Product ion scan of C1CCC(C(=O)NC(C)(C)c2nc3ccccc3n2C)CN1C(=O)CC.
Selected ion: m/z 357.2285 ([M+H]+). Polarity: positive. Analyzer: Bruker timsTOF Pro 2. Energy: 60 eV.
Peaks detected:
above 30% of base peak: m/z 133.0769 / 173.1083
5-30%: m/z 84.0815 / 92.0502 / 112.0763 / 132.0692 / 157.0770 / 158.0844
Collision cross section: 181.3
